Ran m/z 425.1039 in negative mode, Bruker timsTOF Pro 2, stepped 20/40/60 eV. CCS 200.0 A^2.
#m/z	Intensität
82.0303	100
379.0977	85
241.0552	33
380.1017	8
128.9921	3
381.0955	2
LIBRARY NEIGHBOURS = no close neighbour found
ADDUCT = [M+HCOO]-
CANDIDATE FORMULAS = C17H18ClFN4O3 (+1.4 ppm), C16H18FN4O4P (+1.9 ppm), C17H18ClF5N2 (-5.7 ppm); 163 CHNOPSFCl formulas within 10 ppm
FORMULA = C17H18ClFN4O3
PRECURSOR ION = C18H19ClFN4O5-
FRAGMENTS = 379.0977 C17H17ClFN4O3-, 241.0552 C11H11ClFN2O-, 82.0303 C4H4NO-
NEUTRAL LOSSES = CH2O2 (formic acid from the adduct) to 379.0977
SMILES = Cc1cc(CNC(=O)N2CCN(C(=O)c3ccc(F)cc3Cl)CC2)no1
